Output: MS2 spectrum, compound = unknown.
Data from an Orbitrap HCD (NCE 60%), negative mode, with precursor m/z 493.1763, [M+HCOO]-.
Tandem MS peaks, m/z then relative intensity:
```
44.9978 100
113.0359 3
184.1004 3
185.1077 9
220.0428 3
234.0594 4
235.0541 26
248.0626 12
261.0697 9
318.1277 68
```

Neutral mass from [M+HCOO]-: 493.1763 - 44.9982 = 448.1781 Da.
Mass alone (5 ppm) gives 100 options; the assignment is C21H28N4O5S, error +0.1 ppm, RDBE 10.
Identify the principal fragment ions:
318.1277 C16H20N3O2S-, loss of C6H9NO5
261.0697 C13H13N2O2S-, loss of C9H16N2O5
248.0626 C12H12N2O2S-, loss of C10H17N2O5
235.0541 C11H11N2O2S-, loss of C11H18N2O5
234.0594 C12H12NO2S-, loss of C10H17N3O5
220.0428 C11H10NO2S-, loss of C11H19N3O5
113.0359 C4H5N2O2-, loss of C18H24N2O5S
44.9978 CHO2-, loss of C21H28N4O5S
Bond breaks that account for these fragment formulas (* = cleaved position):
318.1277 *N1CCCN(C2=NS(=O)(=O)C(c3ccc(C)cc3)=C2C)CC1
235.0541 *N(*)C1=NS(=O)(=O)C(c2ccc(C)cc2)=C1C
220.0428 *C1=NS(=O)(=O)C(c2ccc(C)cc2)=C1C
On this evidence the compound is METHYL N-({4-[4-METHYL-5-(4-METHYLPHENYL)-1,1-DIOXIDO-3-ISOTHIAZOLYL]-1,4-DIAZEPAN-1-YL}CARBONYL)ALANINATE (C21H28N4O5S), SMILES COC(=O)C(C)NC(=O)N1CCCN(C2=NS(=O)(=O)C(c3ccc(C)cc3)=C2C)CC1.
